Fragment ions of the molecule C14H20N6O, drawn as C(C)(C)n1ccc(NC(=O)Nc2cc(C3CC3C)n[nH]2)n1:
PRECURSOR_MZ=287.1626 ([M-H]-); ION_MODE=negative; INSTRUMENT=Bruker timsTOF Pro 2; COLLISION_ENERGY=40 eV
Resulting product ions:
66.035, int 3
121.029, int 59
134.071, int 3 "C7H8N3-"
136.089, int 14 "C7H10N3-"
147.044, int 26
162.067, int 100 "C8H8N3O-"
